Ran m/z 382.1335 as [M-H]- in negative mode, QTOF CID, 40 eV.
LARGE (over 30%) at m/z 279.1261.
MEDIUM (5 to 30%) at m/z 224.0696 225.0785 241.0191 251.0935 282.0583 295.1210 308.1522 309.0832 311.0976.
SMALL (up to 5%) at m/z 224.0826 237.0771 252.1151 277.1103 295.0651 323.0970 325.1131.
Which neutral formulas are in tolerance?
C19H21N5O2S (-2.1 ppm), C13H20F3N5O5 (-2.3 ppm), C10H20F2N9O3P (+3.4 ppm), C17H28Cl2FNO3 (-5.9 ppm), C12H23F2N7OS2 (+8.9 ppm); 98 CHNOPSFCl formulas within 10 ppm
Based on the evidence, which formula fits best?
C19H21N5O2S
Main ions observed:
311.0976 C16H15N4OS-; 309.0832 C16H13N4OS-; 279.1261 C16H15N4O-; 277.1103 C16H13N4O-; 251.0935 C14H11N4O-; 241.0191 C11H5N4OS-; 237.0771 C13H9N4O-; 225.0785 C12H9N4O-
SMILES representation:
CNC(=O)CSc1nc2nn(-c3ccccc3)c(=O)c-2c2n1CCCCC2
